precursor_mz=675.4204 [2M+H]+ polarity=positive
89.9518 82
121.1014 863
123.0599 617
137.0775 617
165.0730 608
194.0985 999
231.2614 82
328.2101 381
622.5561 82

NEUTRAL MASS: 337.2053
FORMULA: C19H28FNO3
FRAGMENTS: 123.0599 C8H8F+; 121.1014 C9H13+
SMILES: CC(CC(=O)NCC(C)(C)C1(O)CCOCC1)c1ccc(F)cc1
INSTRUMENT: Bruker timsTOF Pro 2
COLLISION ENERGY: 60 eV
CCS: 261.7
